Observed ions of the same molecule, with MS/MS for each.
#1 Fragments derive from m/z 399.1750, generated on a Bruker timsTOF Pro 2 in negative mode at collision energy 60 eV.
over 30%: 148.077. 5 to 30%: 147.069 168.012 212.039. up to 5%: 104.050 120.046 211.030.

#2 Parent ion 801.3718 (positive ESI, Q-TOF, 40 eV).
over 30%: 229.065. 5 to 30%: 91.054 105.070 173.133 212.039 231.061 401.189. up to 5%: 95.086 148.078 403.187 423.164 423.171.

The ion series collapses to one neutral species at 400.1823 from 399.1750 as [M-H]-, 400.1823 from 801.3718 as [2M+H]+.
Assigned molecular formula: C22H28N2O3S. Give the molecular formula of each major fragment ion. from the [M-H]- precursor, 212.039 C9H10NO3S-; 168.012 C7H6NO2S-; 148.077 C9H10NO-; 147.069 C9H9NO-. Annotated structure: CC(=O)NCc1ccc(S(=O)(=O)NCC2(c3ccccc3)CCCCC2)cc1.
